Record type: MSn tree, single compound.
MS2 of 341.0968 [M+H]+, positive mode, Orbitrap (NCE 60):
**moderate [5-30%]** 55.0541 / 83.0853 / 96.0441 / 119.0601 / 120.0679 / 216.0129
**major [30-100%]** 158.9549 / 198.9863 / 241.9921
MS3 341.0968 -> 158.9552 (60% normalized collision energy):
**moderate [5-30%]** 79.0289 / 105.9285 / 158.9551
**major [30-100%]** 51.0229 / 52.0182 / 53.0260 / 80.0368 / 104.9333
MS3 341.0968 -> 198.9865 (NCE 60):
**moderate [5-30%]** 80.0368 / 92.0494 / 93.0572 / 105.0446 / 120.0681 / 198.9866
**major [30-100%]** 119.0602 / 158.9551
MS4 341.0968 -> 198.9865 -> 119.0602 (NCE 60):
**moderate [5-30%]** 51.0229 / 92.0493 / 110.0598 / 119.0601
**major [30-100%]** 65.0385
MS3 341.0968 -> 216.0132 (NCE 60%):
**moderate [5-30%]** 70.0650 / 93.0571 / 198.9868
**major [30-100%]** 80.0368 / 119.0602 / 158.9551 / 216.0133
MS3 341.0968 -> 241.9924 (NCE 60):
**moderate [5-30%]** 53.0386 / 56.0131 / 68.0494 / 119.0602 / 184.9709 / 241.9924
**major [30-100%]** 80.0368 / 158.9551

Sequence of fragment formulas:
C14H22BrN4O+ -(C10H18N2O)-> C4H4BrN2+
C14H22BrN4O+ -(C7H14N2O)-> C7H8BrN2+ -(BrH)-> C7H7N2+
C14H22BrN4O+ -(C7H11NO)-> C7H11BrN3+
C14H22BrN4O+ -(C6H13N)-> C8H9BrN3O+
FORMULA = C14H21BrN4O
SMILES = n1(CC2CN(C(=O)NC3CCCCC3)C2)cc(Br)cn1
